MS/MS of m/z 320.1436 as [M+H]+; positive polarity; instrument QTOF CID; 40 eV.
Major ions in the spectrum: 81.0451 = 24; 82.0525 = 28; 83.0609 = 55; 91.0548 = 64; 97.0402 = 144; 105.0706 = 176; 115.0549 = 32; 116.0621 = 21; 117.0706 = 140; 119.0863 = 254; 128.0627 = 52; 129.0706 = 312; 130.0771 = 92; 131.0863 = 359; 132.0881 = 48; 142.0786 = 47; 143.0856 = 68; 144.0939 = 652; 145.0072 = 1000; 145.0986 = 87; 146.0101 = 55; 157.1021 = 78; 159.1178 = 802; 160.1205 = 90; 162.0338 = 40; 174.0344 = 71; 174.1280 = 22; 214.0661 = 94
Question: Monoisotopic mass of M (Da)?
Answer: 319.1354
Question: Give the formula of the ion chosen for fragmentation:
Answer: C16H22N3O2S+
Question: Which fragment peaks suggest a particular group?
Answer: 91.0548 = benzyl/tropylium
Question: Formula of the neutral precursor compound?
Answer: C16H21N3O2S
Question: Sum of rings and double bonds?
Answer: 8
Question: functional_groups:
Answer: sulfonamide, benzene ring, pyrrolidine, pyrazole
Question: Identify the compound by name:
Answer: 5-{[2-(2,3-dimethylphenyl)pyrrolidin-1-yl]sulfonyl}-1-methyl-1H-pyrazole
Question: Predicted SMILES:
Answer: Cc1cccc(C2CCCN2S(=O)(=O)c2ccnn2C)c1C
